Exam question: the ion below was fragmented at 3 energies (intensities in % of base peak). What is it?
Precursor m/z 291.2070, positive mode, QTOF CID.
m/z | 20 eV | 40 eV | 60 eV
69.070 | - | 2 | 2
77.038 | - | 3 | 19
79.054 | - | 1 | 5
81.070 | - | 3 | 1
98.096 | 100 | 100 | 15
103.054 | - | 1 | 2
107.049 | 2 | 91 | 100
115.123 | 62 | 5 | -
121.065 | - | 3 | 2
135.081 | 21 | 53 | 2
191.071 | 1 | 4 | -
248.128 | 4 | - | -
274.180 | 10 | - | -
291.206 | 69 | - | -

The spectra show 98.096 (C6H12N+) as the strongest signal at low energy, with 107.049 (C7H7O+) taking its place at high energy.
Adduct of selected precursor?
[M+H]+
Annotate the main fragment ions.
135.081 C9H11O+; 115.123 C6H15N2+; 107.049 C7H7O+; 98.096 C6H12N+; 77.038 C6H5+
Elemental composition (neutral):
C17H26N2O2
Any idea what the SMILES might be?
C1CN(C(=O)CCc2ccc(OCC)cc2)C(C)CC1N
